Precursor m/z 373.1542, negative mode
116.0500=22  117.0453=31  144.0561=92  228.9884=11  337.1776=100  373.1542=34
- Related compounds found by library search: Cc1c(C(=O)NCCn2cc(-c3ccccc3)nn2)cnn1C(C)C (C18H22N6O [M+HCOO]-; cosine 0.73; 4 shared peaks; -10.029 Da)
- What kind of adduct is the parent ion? [M+Cl]-
- Molecular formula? C18H22N6O
- Annotate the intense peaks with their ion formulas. 337.1776 C18H21N6O-; 144.0561 C8H6N3-; 117.0453 C7H5N2-
- Loss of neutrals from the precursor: ClH (hydrogen chloride) to 337.1776
- What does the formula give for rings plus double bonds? 11
- Assigned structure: CC(C)c1cc(C(=O)NCCn2cc(-c3ccccc3)nn2)n(C)n1
- MS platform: Orbitrap ID-X
- Energy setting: stepped or merged NCE 15/20/60
